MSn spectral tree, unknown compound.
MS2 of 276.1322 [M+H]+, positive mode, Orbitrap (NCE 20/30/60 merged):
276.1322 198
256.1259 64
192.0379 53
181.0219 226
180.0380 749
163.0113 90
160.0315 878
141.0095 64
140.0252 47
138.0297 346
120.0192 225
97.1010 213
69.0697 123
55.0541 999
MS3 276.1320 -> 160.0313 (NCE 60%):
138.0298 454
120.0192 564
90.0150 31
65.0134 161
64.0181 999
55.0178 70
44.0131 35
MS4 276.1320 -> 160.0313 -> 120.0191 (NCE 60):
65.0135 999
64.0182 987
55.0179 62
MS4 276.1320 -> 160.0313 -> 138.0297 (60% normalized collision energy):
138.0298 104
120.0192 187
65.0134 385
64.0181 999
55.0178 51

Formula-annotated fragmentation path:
C12H17F3N3O+ -(C7H13F)-> C5H4F2N3O+ -(F2H2)-> C5H2N3O+
- Determine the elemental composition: C12H16F3N3O
- SMILES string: C1(C(C)C)CC(NC(=O)c2[nH]ncc2C(F)(F)F)C1
